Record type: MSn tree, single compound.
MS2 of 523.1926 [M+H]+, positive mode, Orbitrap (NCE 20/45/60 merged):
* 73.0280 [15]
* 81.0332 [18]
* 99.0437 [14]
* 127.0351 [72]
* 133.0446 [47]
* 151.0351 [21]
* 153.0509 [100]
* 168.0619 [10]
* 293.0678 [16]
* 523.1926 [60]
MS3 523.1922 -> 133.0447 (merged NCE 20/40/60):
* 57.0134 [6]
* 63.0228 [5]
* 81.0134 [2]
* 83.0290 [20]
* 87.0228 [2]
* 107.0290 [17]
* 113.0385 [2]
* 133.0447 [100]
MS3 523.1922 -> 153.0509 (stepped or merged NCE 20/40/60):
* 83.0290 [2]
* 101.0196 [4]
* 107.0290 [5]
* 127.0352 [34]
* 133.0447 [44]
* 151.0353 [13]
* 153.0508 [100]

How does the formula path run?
C23H29F2N6O4S+ -(C14H23FN6O4S)-> C9H6F+
C23H29F2N6O4S+ -(C14H22N6O4S)-> C9H7F2+
- Formula: C23H28F2N6O4S
- Can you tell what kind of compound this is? Organoheterocyclic compounds > Triazolopyrimidines
- Which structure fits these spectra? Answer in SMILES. CCCSc1nc(NC2CC2c2ccc(F)c(F)c2)c2nnn(C3CC(OCCO)C(O)C3O)c2n1
- What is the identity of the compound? Ticagrelor
